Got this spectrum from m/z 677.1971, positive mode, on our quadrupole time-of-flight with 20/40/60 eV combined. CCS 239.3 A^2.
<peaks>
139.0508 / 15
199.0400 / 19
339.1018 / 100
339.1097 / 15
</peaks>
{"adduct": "[2M+H]+", "neutral_mass": "338.0936", "formula": "C15H18N2O5S", "groups": "imide; methoxy; sulfonamide; benzene ring; pyrrolidine", "smiles": "COc1c(C)cc(S(=O)(=O)N2CC3C(=O)NC(=O)C3C2)cc1C", "name": "(3aR,6aS)-5-(4-methoxy-3,5-dimethylbenzenesulfonyl)-octahydropyrrolo[3,4-c]pyrrole-1,3-dione"}
